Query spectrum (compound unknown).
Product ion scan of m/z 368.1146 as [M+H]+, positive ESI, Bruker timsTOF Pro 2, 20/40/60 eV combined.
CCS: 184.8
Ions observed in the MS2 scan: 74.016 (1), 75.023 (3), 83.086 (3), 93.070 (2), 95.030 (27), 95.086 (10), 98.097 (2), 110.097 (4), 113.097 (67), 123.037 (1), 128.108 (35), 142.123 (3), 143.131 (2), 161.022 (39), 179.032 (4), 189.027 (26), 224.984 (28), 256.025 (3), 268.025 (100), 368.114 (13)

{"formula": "C15H20F3NO4S", "smiles": "c1cc(OC(F)(F)F)cc(S(=O)(=O)N(C)CCC2CCOCC2)c1"}
